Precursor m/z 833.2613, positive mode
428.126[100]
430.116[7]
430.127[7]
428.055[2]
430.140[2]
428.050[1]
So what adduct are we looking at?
[2M+Na]+
Uncharged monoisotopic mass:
405.1358
Which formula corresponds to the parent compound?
C19H23N3O5S
MS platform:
Bruker timsTOF Pro 2
CE:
40 eV
Collision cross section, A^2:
269.6
